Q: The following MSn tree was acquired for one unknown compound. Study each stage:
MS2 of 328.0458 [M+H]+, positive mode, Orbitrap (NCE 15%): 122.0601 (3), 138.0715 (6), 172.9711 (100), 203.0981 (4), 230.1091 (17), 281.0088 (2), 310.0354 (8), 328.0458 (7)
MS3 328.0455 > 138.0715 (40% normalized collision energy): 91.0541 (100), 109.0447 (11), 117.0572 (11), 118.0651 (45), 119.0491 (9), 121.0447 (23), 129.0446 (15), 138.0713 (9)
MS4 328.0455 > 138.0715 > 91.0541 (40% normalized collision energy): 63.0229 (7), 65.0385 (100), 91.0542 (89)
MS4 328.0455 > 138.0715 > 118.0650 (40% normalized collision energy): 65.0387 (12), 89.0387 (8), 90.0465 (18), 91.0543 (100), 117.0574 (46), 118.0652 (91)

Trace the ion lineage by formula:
C13H16BrFN3O+ -(C5H7BrN2O)-> C8H9FN+ -(CH2FN)-> C7H7+
C13H16BrFN3O+ -(C5H7BrN2O)-> C8H9FN+ -(FH)-> C8H8N+
Formula	C13H15BrFN3O
Smiles	Cn1ncc(Br)c1CNCC(O)c1ccccc1F
